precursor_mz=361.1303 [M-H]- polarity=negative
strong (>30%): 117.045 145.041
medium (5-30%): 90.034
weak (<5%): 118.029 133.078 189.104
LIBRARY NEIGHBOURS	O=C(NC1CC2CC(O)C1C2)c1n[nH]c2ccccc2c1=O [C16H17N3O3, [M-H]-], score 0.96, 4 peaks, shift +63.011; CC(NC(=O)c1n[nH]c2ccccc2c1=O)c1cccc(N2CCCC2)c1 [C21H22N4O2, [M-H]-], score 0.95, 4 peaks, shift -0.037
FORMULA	C20H18N4O3
SMILES	O=C(Nc1cccc(N2CCCCC2=O)c1)c1n[nH]c2ccccc2c1=O
INSTRUMENT	Bruker timsTOF Pro 2
COLLISION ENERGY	60 eV
CCS	208.1
